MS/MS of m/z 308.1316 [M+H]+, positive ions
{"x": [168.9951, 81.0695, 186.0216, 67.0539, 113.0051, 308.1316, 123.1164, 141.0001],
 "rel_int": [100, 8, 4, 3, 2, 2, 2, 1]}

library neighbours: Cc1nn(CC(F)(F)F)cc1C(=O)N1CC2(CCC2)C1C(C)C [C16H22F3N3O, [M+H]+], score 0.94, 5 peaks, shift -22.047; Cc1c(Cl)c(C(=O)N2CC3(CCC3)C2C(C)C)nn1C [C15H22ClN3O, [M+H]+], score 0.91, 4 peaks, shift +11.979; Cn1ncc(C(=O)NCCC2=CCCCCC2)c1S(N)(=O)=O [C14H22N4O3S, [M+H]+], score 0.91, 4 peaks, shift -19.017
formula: C16H21NO3S
smiles: CC1CC2CCCCC2N1C(=O)c1scc2c1OCCO2
instrument: Orbitrap ID-X
collision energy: 45% (normalized)
